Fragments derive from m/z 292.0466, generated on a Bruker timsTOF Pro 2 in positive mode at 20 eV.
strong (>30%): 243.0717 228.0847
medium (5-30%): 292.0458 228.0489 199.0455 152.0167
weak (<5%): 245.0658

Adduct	[M+H]+
Formula	C14H13NO2S2
Fragments	152.0167 C7H6NOS+
Smiles	C#Cc1cccc(NS(=O)(=O)c2ccc(CC)s2)c1
